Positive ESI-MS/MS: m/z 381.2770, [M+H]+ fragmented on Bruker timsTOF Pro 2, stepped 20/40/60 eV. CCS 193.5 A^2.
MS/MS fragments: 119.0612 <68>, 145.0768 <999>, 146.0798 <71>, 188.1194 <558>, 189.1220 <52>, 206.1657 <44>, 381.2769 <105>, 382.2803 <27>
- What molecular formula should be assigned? C22H32N6
- Substructure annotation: tertiary amine, pyridine, piperidine, imidazole, pyrazole
- Write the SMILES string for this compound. CCN1CCCC(CN(C)Cc2cn3cc(C)ccc3n2)C1c1cnn(C)c1
